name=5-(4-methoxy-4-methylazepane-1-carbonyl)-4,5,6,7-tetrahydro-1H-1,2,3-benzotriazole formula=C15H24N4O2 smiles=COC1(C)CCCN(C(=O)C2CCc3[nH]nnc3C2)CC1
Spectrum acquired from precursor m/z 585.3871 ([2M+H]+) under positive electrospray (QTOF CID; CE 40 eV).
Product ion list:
# +++ (> 30 %)
261.1717 [C14H21N4O+], 265.1908, 293.1987 [C15H25N4O2+]
# ++ (5–30 %)
233.1664, 112.1139 [C7H14N+], 170.1199
